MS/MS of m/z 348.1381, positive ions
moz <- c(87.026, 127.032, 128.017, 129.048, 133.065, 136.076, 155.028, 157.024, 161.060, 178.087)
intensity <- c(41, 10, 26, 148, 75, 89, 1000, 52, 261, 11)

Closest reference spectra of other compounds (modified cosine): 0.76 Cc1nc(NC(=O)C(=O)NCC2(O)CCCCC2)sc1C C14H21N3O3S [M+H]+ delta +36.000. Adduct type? [M+H]+. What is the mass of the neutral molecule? 347.1304. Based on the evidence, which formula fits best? C17H21N3O3S. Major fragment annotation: 161.060 C10H9O2+, 155.028 C6H7N2OS+, 136.076 C8H10NO+, 133.065 C9H9O+, 129.048 C5H9N2S+. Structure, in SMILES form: COc1ccc(C(CC(=O)Nc2nc(C)c(C)s2)NC(C)=O)cc1. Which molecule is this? N-(4,5-dimethyl-1,3-thiazol-2-yl)-3-acetamido-3-(4-methoxyphenyl)propanamide. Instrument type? Bruker timsTOF Pro 2. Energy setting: 40 eV. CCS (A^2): 187.2.
